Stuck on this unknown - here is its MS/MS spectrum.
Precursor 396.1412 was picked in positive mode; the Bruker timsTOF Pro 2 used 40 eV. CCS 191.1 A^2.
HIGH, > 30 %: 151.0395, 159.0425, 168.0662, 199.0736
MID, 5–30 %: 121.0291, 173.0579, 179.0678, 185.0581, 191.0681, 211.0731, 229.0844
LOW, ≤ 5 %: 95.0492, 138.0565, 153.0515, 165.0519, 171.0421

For [M+H]+ the neutral molecule weighs 396.1412 - 1.0073 = 395.1339.
Formula: C20H20F3NO4, -1.3 ppm, RDBE 10 (one of 133 candidates at 10 ppm).
Consistent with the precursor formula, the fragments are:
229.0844 C12H12F3O+, loss of C8H9NO3
211.0731 C12H10F3+, loss of C8H11NO4
199.0736 C11H10F3+, loss of C9H11NO4
185.0581 C10H8F3+, loss of C10H13NO4
173.0579 C9H8F3+, loss of C11H13NO4
159.0425 C8H6F3+, loss of C12H15NO4
153.0515 C9H7F2+, loss of C11H14FNO4
Substructure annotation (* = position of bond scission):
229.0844 *C1(c2cccc(C(F)(F)F)c2)CCOCC1
Identity: N-{4-[3-(trifluoromethyl)phenyl]oxan-4-yl}-4H,6H,7H-furo[3,4-c]pyran-1-carboxamide, C20H20F3NO4, structure O=C(NC1(c2cccc(C(F)(F)F)c2)CCOCC1)c1occ2c1CCOC2.
